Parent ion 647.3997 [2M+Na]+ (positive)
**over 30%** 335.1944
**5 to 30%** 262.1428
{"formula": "C16H28N2O4", "fragments": "335.1944 C16H28N2NaO4+; 262.1428 C15H20NO3+", "name": "2-{1-[2-(cyclopentylmethoxy)acetyl]-3-hydroxypiperidin-3-yl}-N-methylacetamide", "smiles": "O=C(CC1(O)CCCN(C(=O)COCC2CCCC2)C1)NC", "instrument": "Bruker timsTOF Pro 2", "collision_energy": "60 eV", "ccs": "249.8"}
